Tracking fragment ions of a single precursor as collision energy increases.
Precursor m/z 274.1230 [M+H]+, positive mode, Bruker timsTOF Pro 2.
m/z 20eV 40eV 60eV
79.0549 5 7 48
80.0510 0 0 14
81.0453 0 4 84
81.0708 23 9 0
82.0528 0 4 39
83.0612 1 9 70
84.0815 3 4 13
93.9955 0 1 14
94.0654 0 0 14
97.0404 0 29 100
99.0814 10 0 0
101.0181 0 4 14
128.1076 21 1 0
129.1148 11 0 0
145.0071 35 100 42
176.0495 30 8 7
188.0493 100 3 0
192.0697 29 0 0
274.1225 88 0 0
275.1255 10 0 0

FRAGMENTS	192.0697 C7H14NO3S+, 188.0493 C6H10N3O2S+, 176.0495 C5H10N3O2S+, 145.0071 C4H5N2O2S+, 129.1148 C7H15NO+, 128.1076 C7H14NO+, 101.0181 C3H5N2S+, 94.0654 C6H8N+
FORMULA	C11H19N3O3S
NAME	N,1-dimethyl-N-[(oxan-3-yl)methyl]-1H-pyrazole-5-sulfonamide
SMILES	CN(CC1CCCOC1)S(=O)(=O)c1ccnn1C
